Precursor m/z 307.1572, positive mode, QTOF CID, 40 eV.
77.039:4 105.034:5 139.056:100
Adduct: [M+H]+
Formula: C15H19FN4O2
Precursor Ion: C15H20FN4O2+
Name: 4-[(3-fluoro-4-methoxyphenyl)methyl]-2-(4-methyl-4H-1,2,4-triazol-3-yl)morpholine
Smiles: COc1ccc(CN2CCOC(c3nncn3C)C2)cc1F
